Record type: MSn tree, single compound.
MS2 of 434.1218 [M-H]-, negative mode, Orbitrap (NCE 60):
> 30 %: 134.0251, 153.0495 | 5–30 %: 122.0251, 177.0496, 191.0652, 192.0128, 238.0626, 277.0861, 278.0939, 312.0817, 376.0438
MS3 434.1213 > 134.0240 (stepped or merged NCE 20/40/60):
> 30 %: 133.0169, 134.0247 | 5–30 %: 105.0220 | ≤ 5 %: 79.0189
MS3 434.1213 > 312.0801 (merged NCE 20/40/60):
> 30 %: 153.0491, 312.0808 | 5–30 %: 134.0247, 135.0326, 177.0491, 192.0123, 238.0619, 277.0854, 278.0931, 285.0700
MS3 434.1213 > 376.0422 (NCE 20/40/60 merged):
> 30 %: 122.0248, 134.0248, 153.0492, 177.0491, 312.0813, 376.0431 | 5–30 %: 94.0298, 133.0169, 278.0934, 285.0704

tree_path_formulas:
C20H24N3O4S2- -(C4H10)-> C16H14N3O4S2-
Formula	C20H25N3O4S2
Smiles	CCOc1ccc(OCC)c(NS(=O)(=O)c2c(C)sc(C)c2-c2cc(C)[nH]n2)c1
Name	N-(2,5-diethoxyphenyl)-2,5-dimethyl-4-(3-methyl-1H-pyrazol-5-yl)thiophene-3-sulfonamide
